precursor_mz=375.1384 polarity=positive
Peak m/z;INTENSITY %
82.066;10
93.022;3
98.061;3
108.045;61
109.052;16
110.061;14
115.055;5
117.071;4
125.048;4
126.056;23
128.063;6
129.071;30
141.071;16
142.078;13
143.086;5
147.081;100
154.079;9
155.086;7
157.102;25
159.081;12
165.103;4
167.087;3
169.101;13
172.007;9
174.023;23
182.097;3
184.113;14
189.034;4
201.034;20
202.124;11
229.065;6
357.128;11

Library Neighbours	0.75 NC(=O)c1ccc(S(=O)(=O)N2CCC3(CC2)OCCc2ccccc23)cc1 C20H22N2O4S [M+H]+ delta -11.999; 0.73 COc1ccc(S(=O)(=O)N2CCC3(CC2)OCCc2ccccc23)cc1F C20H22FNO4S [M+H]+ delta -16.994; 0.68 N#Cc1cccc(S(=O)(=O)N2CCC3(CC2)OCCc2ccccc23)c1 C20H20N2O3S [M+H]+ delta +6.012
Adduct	[M+H]+
Neutral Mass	374.1300
Formula	C19H22N2O4S
Fragments	184.113 C13H14N+, 174.023 C6H8NO3S+, 157.102 C12H13+, 147.081 C10H11O+, 141.071 C11H9+, 129.071 C10H9+, 109.052 C6H7NO+, 108.045 C6H6NO+
Smiles	COc1cncc(S(=O)(=O)N2CCC3(CC2)OCCc2ccccc23)c1
Name	1'-[(5-methoxypyridin-3-yl)sulfonyl]-3,4-dihydrospiro[2-benzopyran-1,4'-piperidine]
Instrument	Bruker timsTOF Pro 2
Collision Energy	40 eV
Ccs	193.9
